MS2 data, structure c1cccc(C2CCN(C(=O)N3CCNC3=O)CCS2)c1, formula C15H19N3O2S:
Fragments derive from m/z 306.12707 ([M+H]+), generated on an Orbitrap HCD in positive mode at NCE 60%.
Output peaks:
high [30-100%]: 115.05402 [C9H7+]	117.06965 [C9H9+]
mid [5-30%]: 44.04927 [C2H6N+]	70.02841 [C3H4NO+]	88.02123 [C3H6NS+]	91.05392 [C7H7+]	99.05499 [C4H7N2O+]	156.07665 [C6H10N3O2+]
low [0-5%]: 61.01034 [C2H5S+]	90.03688 [C3H8NS+]	98.09610	116.01627 [C4H6NOS+]
